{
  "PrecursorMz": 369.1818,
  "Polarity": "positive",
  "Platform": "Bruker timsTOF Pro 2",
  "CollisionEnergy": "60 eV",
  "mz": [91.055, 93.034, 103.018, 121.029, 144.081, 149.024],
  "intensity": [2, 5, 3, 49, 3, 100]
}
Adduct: [M+H]+
Neutral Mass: 368.1736
Formula: C21H24N2O4
Rdbe: 11
Smiles: CN(CC1OCCN(C)C1c1ccccc1)C(=O)c1ccc(C(=O)O)cc1
